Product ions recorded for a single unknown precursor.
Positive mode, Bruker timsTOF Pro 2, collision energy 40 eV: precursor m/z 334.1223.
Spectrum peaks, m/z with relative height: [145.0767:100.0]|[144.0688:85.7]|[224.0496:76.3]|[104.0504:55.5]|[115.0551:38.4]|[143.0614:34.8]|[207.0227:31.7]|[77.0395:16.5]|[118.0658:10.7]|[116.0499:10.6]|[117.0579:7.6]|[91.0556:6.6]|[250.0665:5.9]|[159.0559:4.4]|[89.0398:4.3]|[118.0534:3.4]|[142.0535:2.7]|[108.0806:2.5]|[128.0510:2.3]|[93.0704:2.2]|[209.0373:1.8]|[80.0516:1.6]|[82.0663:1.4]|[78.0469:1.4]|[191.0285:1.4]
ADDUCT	[M+H]+
FORMULA	C16H19N3O3S
SMILES	c1c(S(=O)(=O)NC2CC(O)C23CCC3)cnn1-c1ccccc1
